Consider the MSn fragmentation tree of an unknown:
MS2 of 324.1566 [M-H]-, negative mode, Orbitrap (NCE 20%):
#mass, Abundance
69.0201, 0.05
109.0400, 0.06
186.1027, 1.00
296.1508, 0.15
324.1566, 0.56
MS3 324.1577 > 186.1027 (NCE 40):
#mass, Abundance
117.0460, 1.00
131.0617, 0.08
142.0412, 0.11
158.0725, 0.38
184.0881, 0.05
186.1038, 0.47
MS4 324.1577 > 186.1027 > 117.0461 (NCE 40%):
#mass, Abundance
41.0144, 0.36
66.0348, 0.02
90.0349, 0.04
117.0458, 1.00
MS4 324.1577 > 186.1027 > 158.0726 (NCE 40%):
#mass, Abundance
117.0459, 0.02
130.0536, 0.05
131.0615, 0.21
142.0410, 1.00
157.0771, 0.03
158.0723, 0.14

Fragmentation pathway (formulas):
C16H18N7O- -(C5H6N4O)-> C11H12N3- -(C4H7N)-> C7H5N2-
C16H18N7O- -(C5H6N4O)-> C11H12N3- -(C2H4)-> C9H8N3-
So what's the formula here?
C16H19N7O
Annotation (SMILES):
O=C(CCCn1cnnn1)N1CCCC1c1nc2ccccc2[nH]1
